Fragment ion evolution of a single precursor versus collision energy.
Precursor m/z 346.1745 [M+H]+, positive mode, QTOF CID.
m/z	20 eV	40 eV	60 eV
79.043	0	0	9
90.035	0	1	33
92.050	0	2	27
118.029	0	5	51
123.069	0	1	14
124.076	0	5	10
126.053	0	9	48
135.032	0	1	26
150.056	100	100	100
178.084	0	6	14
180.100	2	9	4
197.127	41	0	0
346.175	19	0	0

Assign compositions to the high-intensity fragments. 197.127 C8H16F3N2+; 178.084 C8H11F3N+; 150.056 C8H8NO2+; 135.032 C7H5NO2+; 126.053 C4H7F3N+; 92.050 C6H6N+
Provide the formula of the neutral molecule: C16H22F3N3O2
2D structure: COc1ccc(CC(=O)NCC2CCCN(CC(F)(F)F)C2)nc1
